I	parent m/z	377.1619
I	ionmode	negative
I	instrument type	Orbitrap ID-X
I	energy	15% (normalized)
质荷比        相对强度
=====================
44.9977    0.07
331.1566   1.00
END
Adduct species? [M+HCOO]-
Which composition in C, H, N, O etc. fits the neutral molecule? C20H20N4O
Compound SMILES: O=C(NC1CCc2nc[nH]c2C1)c1cc(C2CC2)nc2ccccc12
